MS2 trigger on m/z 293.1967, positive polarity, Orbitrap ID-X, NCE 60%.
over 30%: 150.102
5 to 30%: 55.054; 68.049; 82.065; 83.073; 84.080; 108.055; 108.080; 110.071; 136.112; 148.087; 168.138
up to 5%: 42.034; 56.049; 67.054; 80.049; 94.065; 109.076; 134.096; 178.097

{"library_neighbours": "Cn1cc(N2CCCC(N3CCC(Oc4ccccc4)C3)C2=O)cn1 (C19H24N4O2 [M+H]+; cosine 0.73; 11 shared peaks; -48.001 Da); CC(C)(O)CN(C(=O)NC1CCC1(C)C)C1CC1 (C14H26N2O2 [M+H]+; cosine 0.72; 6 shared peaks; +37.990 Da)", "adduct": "[M+H]+", "formula": "C15H24N4O2", "smiles": "COC1CCCN(C2CCCN(c3cnn(C)c3)C2=O)C1"}
